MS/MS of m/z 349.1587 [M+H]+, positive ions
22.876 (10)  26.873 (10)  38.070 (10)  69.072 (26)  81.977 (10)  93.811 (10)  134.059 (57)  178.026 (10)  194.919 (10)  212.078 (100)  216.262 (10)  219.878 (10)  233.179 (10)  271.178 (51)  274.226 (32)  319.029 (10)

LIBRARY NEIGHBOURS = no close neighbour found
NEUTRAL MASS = 348.1508
FORMULA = C18H24N2O3S
FRAGMENTS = 271.178 C17H23N2O+; 134.059 C8H8NO+; 69.072 C5H9+
SMILES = COc1ccc(NC(=O)C2CSCN2C(=O)C2CCCC2)c(C)c1
INSTRUMENT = Bruker timsTOF Pro 2
COLLISION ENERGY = stepped 20/40/60 eV
CCS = 264.9
